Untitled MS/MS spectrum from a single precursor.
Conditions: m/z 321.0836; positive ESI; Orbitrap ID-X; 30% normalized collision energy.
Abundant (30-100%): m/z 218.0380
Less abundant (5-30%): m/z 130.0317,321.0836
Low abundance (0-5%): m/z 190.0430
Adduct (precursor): [M+H]+
Formula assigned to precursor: C14H17N4OS2+
Peak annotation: 218.0380 C10H8N3OS+; 190.0430 C9H8N3S+; 130.0317 C5H8NOS+
Composition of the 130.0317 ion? C5H8NOS+
What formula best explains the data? C14H16N4OS2
How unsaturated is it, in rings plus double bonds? 9
What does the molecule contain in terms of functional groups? amide, thioether, pyridine, thiazole
Tentative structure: Cc1nc(Nc2ccccn2)sc1C(=O)N1CCSCC1
Compound: N-[4-METHYL-5-(THIOMORPHOLINE-4-CARBONYL)-1,3-THIAZOL-2-YL]PYRIDIN-2-AMINE
